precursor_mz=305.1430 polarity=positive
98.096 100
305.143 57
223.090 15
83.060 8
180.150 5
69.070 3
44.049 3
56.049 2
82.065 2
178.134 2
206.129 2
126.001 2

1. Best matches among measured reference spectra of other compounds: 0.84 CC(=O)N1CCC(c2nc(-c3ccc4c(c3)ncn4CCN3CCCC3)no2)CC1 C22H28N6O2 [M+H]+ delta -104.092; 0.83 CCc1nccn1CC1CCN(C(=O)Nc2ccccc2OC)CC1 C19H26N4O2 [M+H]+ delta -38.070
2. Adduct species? [M+H]+
3. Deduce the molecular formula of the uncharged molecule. C15H20N4OS
4. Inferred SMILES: Cc1nccn1CC1CCN(C(=O)Nc2cccs2)CC1
5. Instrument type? Orbitrap ID-X
6. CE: NCE 20/30/60 merged
